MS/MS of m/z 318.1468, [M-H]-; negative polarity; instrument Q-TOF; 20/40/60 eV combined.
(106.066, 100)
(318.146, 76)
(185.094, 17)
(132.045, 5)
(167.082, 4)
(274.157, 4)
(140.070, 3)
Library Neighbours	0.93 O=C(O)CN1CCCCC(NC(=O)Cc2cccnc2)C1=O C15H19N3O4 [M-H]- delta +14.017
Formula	C16H21N3O4
Name	2-{3-[2-(4-methylpyridin-3-yl)acetamido]-2-oxoazepan-1-yl}acetic acid
Smiles	Cc1ccncc1CC(=O)NC1CCCCN(CC(=O)O)C1=O
